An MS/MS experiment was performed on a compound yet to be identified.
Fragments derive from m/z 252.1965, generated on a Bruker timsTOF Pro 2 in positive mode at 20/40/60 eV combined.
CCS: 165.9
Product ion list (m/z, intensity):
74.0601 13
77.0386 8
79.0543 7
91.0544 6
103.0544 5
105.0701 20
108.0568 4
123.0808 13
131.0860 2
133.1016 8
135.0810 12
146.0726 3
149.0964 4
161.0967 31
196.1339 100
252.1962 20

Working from [M+H]+: M = 252.1965 - 1.0073 = 251.1892 Da.
Even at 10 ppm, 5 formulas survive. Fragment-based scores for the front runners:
C8H25N7S 0.0 ppm, 42%
C15H25NO2 +2.8 ppm, 83%
C10H26ClN5 +6.2 ppm, 64%
Taking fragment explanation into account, C15H25NO2 ranks highest (+2.8 ppm; RDBE 4).
Breaking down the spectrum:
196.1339 C11H18NO2+, loss of butene (C4H8)
161.0967 C11H13O+, loss of C4H13NO
123.0808 C8H11O+, loss of C7H15NO
105.0701 C8H9+, loss of C7H17NO2
74.0601 C3H8NO+, loss of C12H18O
Annotation: Cc1cc(C)cc(OCC(O)CNC(C)(C)C)c1, C15H25NO2
